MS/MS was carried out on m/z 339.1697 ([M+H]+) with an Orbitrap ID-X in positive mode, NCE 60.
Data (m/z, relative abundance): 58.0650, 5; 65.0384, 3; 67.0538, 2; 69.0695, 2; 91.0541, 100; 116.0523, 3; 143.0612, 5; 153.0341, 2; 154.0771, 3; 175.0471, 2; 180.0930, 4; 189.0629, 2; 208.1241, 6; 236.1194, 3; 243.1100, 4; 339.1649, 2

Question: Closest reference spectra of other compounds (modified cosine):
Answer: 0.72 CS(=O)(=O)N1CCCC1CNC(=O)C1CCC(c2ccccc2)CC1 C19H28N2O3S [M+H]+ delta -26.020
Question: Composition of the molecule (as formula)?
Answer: C20H22N2O3
Question: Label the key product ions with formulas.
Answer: 91.0541 C7H7+; 58.0650 C3H8N+
Question: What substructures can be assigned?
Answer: imide; tertiary amine; benzene ring
Question: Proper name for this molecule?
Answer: 3-[benzyl(methyl)amino]-1-(4-ethoxyphenyl)pyrrolidine-2,5-dione
Question: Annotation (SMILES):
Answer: CCOc1ccc(N2C(=O)CC(N(C)Cc3ccccc3)C2=O)cc1
